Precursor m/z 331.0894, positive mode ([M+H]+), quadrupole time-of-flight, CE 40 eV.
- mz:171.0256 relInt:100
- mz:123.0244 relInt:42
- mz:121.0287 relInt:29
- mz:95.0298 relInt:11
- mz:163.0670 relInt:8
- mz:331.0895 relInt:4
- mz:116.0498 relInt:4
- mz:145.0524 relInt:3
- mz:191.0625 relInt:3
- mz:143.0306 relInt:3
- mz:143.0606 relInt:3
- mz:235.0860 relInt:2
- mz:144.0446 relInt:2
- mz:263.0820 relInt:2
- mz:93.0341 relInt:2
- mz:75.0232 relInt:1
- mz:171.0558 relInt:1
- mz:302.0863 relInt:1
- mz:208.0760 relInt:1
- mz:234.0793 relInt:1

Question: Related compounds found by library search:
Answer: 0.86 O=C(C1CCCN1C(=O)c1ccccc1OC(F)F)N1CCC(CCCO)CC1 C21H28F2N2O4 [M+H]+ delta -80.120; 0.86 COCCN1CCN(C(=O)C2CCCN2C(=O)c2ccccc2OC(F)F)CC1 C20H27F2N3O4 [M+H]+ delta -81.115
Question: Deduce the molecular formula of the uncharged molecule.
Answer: C17H12F2N2O3
Question: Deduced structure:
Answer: c1cc(-c2cnco2)ccc1NC(=O)c1ccccc1OC(F)F
